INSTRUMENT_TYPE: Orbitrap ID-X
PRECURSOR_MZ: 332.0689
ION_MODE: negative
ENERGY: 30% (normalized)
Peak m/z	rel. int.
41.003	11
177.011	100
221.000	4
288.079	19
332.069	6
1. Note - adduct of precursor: [M-H]-
2. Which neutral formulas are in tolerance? C14H18F2NO2PS (-0.6 ppm), C17H16ClNO4 (-1.8 ppm), C12H25Cl2NOS2 (+2.1 ppm), C9H13FN7O4P (+3.3 ppm); 40 CHNOPSFCl formulas within 5 ppm
3. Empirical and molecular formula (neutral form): C17H16ClNO4
4. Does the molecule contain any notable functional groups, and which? carboxylic acid, amide, benzene ring, piperidine, furan, aryl chloride
5. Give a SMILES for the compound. O=C(O)C1CCCN(C(=O)c2ccc(-c3ccccc3Cl)o2)C1
